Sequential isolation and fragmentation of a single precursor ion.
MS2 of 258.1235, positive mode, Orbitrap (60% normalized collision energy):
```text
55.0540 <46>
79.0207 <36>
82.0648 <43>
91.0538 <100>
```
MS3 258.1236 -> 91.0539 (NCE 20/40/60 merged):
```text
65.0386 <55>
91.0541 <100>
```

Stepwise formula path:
C14H16N3O2+ -(C7H9N3O2)-> C7H7+
Which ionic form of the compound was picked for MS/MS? [M+H-H2O]+
Molecular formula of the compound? C14H17N3O3
Suggested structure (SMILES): NC(=O)C1CCC2CN1C(=O)N2OCc1ccccc1
